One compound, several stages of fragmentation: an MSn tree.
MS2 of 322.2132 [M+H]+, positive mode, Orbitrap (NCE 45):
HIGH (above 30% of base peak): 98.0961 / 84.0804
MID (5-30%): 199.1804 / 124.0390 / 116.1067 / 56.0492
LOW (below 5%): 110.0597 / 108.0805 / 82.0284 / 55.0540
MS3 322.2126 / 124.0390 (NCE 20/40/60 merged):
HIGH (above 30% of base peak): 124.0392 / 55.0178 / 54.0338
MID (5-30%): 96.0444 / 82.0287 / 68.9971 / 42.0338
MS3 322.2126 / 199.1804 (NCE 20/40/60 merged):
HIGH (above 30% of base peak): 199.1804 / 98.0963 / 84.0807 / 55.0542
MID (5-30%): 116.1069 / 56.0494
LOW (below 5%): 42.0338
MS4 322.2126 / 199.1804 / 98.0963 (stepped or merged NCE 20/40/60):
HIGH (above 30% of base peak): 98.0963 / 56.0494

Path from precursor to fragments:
C17H28N3O3+, minus C11H22N2O gives C6H6NO2+
C17H28N3O3+, minus C6H5NO2 gives C11H23N2O+, minus C5H11NO gives C6H12N+
{"formula": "C17H27N3O3", "smiles": "c1(CC(=O)N2CCC(OCCN3CCCC3)CC2)cc(C)no1"}
